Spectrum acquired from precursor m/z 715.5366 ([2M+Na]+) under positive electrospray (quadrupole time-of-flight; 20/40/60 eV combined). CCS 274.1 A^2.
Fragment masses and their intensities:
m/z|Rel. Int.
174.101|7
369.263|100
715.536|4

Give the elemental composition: C20H34N4O. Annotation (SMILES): Cn1ccnc1C1CCN(C(=O)NC2CCCC(C(C)(C)C)CC2)C1. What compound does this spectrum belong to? N-(4-tert-butylcycloheptyl)-3-(1-methyl-1H-imidazol-2-yl)pyrrolidine-1-carboxamide.
